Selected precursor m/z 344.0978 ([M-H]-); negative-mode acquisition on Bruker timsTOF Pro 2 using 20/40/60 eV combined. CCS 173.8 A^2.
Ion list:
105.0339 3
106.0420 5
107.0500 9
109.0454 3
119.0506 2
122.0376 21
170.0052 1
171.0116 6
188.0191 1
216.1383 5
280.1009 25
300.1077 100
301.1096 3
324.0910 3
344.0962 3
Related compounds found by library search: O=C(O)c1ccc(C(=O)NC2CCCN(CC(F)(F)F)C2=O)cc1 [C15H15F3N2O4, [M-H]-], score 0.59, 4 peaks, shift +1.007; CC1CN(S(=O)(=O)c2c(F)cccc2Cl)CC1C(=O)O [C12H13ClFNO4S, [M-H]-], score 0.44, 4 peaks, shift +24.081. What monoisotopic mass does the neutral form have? 345.1046. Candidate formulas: C15H20FNO5S (+1.3 ppm), C18H20ClN3S (-4.5 ppm), C13H20ClN5O2S (+7.1 ppm), C16H19N5S2 (-9.0 ppm); 73 CHNOPSFCl formulas within 10 ppm. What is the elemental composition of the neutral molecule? C15H20FNO5S. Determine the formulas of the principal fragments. 300.1077 C14H19FNO3S-, 280.1009 C14H18NO3S-, 107.0500 C7H7O-. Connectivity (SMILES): Cc1cc(C(=O)O)c(F)c(S(=O)(=O)N2CC(C)C(C)(CO)C2)c1.
